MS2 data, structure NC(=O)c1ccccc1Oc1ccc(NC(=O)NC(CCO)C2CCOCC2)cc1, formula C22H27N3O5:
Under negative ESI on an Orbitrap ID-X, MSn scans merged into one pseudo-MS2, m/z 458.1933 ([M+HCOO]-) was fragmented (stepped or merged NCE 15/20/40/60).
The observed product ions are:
M/Z;Rel. Int.
41.998;211
43.019;85
44.014;110
65.040;36
93.035;581
107.038;98
107.062;88
109.066;116
110.061;28
120.045;84
133.041;79
139.076;82
140.072;55
184.098;203
227.082;999
412.188;96
